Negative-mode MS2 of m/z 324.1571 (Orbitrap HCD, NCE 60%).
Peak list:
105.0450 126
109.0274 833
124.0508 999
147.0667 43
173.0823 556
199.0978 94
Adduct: [M-H]-
Neutral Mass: 325.1651
Formula: C16H19N7O
Rdbe: 11
Smiles: COc1cc(N2CCN(c3ncnc4cc(C)[nH]c34)CC2)ncn1
